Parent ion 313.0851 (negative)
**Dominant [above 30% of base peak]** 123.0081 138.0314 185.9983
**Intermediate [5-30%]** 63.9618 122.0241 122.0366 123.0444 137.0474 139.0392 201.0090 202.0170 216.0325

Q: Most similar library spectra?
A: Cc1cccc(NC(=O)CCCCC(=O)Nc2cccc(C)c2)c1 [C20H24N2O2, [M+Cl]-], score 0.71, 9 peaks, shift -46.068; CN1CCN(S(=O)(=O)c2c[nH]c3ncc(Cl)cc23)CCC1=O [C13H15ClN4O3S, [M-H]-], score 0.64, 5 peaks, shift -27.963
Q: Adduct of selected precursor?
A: [M-H]-
Q: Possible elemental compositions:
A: C14H11FN6O2 (-1.2 ppm), C11H20F2N2O2S2 (-3.3 ppm), C11H17F3N2O3S (+3.8 ppm), C13H18N2O5S (-4.0 ppm), C8H17Cl2FN8 (-4.3 ppm); 32 CHNOPSFCl formulas within 5 ppm
Q: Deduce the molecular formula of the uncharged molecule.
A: C13H18N2O5S
Q: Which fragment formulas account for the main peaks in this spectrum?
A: 201.0090 C7H7NO4S-, 185.9983 C7H6O4S-, 123.0444 C7H7O2-, 122.0366 C7H6O2-, 63.9618 O2S-
Q: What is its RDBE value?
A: 6
Q: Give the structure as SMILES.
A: COc1ccc(S(=O)(=O)NCC(=O)NC2CC2)cc1OC
Q: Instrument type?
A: Orbitrap ID-X
Q: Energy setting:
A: 60% (normalized)
